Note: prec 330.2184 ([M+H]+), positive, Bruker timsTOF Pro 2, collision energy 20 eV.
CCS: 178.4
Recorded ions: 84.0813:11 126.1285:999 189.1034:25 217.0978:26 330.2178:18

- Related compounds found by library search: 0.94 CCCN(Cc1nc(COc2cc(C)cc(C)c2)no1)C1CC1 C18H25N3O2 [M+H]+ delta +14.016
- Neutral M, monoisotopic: 329.2103
- Which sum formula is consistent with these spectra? C19H27N3O2
- Identify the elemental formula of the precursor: C19H28N3O2+
- Peak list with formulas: 126.1285 C8H16N+
- Hydrogen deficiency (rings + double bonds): 8
- Tentative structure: N(Cc1nc(COc2cc(C)cc(C)c2)no1)(C(C)C)C1CCC1
